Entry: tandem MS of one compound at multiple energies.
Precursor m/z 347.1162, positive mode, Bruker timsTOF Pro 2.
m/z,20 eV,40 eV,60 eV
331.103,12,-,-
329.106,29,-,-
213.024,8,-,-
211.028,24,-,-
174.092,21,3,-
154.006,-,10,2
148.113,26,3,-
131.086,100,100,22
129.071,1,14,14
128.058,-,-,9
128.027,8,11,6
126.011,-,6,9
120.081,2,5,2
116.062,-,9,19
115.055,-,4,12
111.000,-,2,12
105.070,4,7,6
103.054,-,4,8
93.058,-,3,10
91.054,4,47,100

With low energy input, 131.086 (C10H11+) is the prominent product ion; with high energy input, 91.054 (C7H7+) is.
1. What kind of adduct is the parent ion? [M+H]+
2. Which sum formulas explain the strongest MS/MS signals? 329.106 C18H18ClN2O2+, 211.028 C9H8ClN2O2+, 174.092 C11H12NO+, 154.006 C7H5ClNO+, 148.113 C10H14N+, 131.086 C10H11+, 129.071 C10H9+, 128.027 C6H7ClN+
3. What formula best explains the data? C18H19ClN2O3
4. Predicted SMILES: O=C(NCC(CCO)c1ccccc1)C(=O)Nc1cccc(Cl)c1
